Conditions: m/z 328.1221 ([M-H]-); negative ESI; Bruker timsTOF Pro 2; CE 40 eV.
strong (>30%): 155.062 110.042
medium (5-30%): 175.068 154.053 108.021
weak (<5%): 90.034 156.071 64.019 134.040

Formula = C16H16FN5O2
Smiles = Cc1c(C(=O)Nc2cnn(CCO)c2)cnn1-c1ccccc1F
